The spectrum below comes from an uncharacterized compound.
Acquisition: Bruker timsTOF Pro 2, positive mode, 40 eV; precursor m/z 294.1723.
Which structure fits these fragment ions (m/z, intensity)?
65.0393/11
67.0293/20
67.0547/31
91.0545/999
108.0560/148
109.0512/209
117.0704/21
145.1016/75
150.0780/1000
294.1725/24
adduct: [M+H]+
precursor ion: C17H20N5+
diagnostic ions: 91.0545 = benzyl/tropylium
formula: C17H19N5
rdbe: 11
smiles: Cc1cc(NC2CCCC2c2ccccc2)n2ncnc2n1
